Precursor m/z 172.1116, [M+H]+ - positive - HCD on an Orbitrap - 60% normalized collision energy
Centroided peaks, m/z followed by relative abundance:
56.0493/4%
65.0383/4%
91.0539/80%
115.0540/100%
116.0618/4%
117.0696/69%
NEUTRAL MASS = 171.1048
PRECURSOR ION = C12H14N+
FORMULA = C12H13N
NAME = rasagiline
SMILES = C#CCNC1CCc2ccccc21
